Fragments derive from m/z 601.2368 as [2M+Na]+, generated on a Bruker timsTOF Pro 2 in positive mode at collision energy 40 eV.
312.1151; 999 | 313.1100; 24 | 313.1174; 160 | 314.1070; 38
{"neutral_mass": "289.1249", "formula": "C15H19N3OS", "fragments": "312.1151 C15H19N3NaOS+"}
